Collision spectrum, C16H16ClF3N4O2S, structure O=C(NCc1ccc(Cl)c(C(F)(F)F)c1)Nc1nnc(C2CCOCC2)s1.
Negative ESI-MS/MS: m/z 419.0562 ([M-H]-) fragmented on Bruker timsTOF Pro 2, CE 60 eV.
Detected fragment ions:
[72.9855 <100%>; 184.0551 <76%> <C7H10N3OS->; 93.0458 <21%>; 110.0593 <8%>; 144.0485 <4%>; 248.0775 <3%>]
Collision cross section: 210.7
